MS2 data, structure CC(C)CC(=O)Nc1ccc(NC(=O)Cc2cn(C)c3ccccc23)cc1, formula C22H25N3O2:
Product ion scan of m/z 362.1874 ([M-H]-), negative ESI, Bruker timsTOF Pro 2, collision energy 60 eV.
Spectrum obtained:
133.0413:100[C7H5N2O-] 105.0464:30[C6H5N2-] 217.0967:7[C12H13N2O2-] 106.0539:6[C6H6N2-] 190.1103:5[C11H14N2O-] 173.0352:3[C9H5N2O2-] 155.0377:3[C10H5NO-] 159.0174:2
CCS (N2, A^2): 189.5
